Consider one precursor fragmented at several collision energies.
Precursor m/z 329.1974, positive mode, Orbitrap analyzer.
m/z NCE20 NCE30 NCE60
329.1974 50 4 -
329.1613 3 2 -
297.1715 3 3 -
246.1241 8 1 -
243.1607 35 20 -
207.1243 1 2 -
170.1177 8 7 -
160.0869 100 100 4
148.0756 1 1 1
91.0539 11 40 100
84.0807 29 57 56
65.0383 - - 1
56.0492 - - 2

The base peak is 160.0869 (C9H10N3+) when the collision energy is low and 91.0539 (C7H7+) when it is high.
ADDUCT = [M+H]+
FRAGMENTS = 243.1607 C14H19N4+; 160.0869 C9H10N3+; 91.0539 C7H7+; 84.0807 C5H10N+
FORMULA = C18H24N4O2
NAME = 1-[2-(4-BENZYL-4H-1,2,4-TRIAZOL-3-YL)PIPERIDIN-1-YL]-3-METHOXYPROPAN-1-ONE
SMILES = COCCC(=O)N1CCCCC1c1nncn1Cc1ccccc1
